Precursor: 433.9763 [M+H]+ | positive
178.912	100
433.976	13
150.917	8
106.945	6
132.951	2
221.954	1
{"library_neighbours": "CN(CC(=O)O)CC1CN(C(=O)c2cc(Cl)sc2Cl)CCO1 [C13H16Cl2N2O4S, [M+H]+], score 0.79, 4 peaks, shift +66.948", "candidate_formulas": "C16H11Cl2F2N3OS2 (+0.4 ppm), C14H7ClF2N3O7P (+2.8 ppm), C10H13Cl2F3NO8P (-4.1 ppm), C23H6Cl2FNO3 (-4.3 ppm), C11H5ClF5N5O4S (+4.5 ppm); 116 CHNOPSFCl formulas within 5 ppm", "formula": "C16H11Cl2F2N3OS2", "fragments": "178.912 C5HCl2OS+; 150.917 C4HCl2S+", "rdbe": "11", "smiles": "c1(Cl)sc(Cl)cc1C(=O)N1CCN(c2nc3c(F)cc(F)cc3s2)CC1", "instrument": "Orbitrap ID-X", "collision_energy": "NCE 20/30/60 merged"}
